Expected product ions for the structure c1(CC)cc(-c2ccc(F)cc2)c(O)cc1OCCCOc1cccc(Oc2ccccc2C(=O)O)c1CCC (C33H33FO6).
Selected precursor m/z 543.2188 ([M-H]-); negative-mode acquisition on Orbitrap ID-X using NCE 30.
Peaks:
[227.107,100.0] [499.227,36.4] [423.196,33.6] [271.113,33.3] [543.216,10.8] [230.074,6.4] [231.082,6.2] [243.082,2.6]
